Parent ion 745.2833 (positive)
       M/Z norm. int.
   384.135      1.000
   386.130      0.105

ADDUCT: [2M+Na]+
FORMULA: C18H23N3O3S
INSTRUMENT: Bruker timsTOF Pro 2
COLLISION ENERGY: 20 eV
CCS: 261.3
